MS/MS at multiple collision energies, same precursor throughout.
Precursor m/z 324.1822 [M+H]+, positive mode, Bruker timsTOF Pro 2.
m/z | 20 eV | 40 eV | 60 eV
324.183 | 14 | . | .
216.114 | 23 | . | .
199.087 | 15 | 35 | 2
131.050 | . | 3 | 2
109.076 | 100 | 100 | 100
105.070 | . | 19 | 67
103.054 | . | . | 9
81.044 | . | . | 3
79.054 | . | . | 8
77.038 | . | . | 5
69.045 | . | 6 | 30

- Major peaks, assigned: 216.114 C12H14N3O+, 199.087 C12H11N2O+, 109.076 C6H9N2+, 105.070 C8H9+, 69.045 C3H5N2+
- What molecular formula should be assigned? C18H21N5O
- Identify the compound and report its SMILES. C(=O)(NC(C)(C)c1ncc[nH]1)c1ccn(CCc2ccccc2)n1
- What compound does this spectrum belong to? N-[2-(1H-imidazol-2-yl)propan-2-yl]-1-(2-phenylethyl)-1H-pyrazole-3-carboxamide
